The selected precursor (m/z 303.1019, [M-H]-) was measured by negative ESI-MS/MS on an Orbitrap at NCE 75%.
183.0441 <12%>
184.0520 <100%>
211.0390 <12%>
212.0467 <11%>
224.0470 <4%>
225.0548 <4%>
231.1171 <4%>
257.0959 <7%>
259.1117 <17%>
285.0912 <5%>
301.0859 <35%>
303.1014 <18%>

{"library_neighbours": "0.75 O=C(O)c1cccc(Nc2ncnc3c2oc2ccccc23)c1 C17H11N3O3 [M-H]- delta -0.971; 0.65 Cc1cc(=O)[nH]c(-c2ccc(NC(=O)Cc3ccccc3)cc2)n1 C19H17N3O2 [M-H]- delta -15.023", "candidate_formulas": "C12H20N2O5S (-0.4 ppm), C20H16O3 (-2.5 ppm), C9H18F2N2O7 (+3.2 ppm); 25 CHNOPSFCl formulas within 5 ppm", "formula": "C20H16O3", "precursor_ion": "C20H15O3-", "smiles": "O=C1CCc2cccc3c(O)c(Cc4ccccc4)c(O)c1c23"}
